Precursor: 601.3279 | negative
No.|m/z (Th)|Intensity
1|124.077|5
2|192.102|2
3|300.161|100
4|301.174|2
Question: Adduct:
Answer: [2M-H]-
Question: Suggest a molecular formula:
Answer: C18H23NO3
Question: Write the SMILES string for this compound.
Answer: Cc1cccc(CC(CNC(=O)C2CC=CCC2)C(=O)O)c1
Question: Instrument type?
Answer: Bruker timsTOF Pro 2
Question: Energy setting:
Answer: 40 eV
Question: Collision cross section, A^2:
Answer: 250.0
